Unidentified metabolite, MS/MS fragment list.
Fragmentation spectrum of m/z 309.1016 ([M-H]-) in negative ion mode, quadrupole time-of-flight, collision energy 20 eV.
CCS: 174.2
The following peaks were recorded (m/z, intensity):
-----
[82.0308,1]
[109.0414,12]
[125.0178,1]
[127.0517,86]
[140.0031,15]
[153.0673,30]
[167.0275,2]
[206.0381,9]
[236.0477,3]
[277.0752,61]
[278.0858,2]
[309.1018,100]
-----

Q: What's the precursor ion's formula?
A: C15H18ClN2O3-
Q: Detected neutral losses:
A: CH4O (methanol) to 277.0752
Q: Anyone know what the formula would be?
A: C15H19ClN2O3
Q: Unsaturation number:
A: 7
Q: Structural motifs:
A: amide; lactam; methoxy; benzene ring; aryl chloride
Q: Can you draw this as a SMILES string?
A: COC(c1ccc(Cl)cc1)C(C)NC(=O)C1CCC(=O)N1
Q: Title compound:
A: N-[1-(4-chlorophenyl)-1-methoxypropan-2-yl]-5-oxopyrrolidine-2-carboxamide
